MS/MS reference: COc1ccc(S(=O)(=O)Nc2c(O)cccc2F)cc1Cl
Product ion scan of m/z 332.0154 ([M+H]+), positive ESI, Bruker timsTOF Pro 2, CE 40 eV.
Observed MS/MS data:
dominant [over 30%] at m/z 77.039 [C6H5+] 111.000 [C6H4Cl+] 125.987 127.044 141.011.
intermediate [5 to 30%] at m/z 131.085 157.006.
